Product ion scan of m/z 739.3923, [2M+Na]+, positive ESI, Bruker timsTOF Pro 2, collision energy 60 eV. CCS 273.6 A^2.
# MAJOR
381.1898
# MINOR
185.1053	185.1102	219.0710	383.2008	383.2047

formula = C19H26N4O3
fragments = 381.1898 C19H26N4NaO3+
groups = amide; imide; tertiary amine; urea; benzene ring
smiles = CN1Cc2ccccc2C(NC(=O)CCCN2C(=O)NC(C)(C)C2=O)C1
